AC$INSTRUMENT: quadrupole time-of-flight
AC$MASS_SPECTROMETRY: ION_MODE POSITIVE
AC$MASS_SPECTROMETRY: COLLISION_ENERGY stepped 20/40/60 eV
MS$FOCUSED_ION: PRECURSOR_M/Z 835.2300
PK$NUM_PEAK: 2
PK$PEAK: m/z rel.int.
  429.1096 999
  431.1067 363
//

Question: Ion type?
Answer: [2M+Na]+
Question: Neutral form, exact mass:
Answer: 406.1197
Question: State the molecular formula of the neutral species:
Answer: C22H19ClN4O2
